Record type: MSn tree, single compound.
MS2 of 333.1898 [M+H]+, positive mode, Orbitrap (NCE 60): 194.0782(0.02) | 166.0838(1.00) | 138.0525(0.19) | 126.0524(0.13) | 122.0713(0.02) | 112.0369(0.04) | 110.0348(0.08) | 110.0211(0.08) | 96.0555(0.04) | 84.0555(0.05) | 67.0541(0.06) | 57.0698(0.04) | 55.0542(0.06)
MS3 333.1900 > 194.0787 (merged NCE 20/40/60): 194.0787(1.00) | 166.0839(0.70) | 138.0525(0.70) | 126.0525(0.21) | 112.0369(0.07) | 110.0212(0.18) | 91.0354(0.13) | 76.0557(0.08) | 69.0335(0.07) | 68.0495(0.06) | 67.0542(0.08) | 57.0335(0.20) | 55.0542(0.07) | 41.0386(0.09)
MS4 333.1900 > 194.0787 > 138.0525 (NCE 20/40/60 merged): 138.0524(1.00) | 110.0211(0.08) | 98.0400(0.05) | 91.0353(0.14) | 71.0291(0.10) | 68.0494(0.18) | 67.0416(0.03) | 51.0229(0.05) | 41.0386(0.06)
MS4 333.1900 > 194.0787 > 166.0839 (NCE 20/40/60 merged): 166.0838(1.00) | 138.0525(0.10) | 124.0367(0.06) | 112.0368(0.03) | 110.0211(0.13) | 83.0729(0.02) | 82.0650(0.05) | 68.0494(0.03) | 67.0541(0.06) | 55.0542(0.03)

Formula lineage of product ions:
C15H24F3N4O+ -(C7H13N3)-> C8H11F3NO+ -(C3H4O)-> C5H7F3N+
C15H24F3N4O+ -(C7H13N3)-> C8H11F3NO+ -(CO)-> C7H11F3N+
Q: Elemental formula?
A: C15H23F3N4O
Q: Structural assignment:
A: CC(C)(C)n1cc(NC(=O)C2CCCN(CC(F)(F)F)C2)cn1
